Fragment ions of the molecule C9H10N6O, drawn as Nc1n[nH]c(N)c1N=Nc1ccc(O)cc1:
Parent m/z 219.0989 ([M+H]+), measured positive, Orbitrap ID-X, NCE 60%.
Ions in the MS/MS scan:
43.0289 : 15% / 65.0383 : 100% / 70.0396 : 9% / 77.0383 : 7% / 80.0491 : 12% / 81.0331 : 20% / 93.0332 : 7% / 95.0488 : 20% / 99.0662 : 29% / 104.0491 : 10% / 105.0332 : 29% / 105.0445 : 6% / 108.0441 : 39% / 109.0519 : 71% / 111.0438 : 52% / 121.0394 : 42% / 122.0598 : 8% / 133.0394 : 9% / 160.0503 : 7%
